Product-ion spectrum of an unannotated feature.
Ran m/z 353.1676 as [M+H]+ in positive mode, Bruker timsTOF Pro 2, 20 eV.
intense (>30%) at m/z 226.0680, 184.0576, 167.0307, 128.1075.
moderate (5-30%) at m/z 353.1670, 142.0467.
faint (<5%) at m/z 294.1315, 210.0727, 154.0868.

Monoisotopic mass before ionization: 352.1598. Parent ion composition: C18H23F2N2O3+. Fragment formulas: 226.0680 C11H10F2NO2+; 184.0576 C9H8F2NO+; 128.1075 C7H14NO+. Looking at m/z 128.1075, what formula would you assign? C7H14NO+. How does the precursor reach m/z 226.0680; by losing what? C7H13NO. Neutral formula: C18H22F2N2O3. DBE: 8. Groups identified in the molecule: amide, benzene ring, morpholine, aryl fluoride. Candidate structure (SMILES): CC(=O)NC(CC(=O)N1CCOCC12CCC2)c1ccc(F)cc1F.
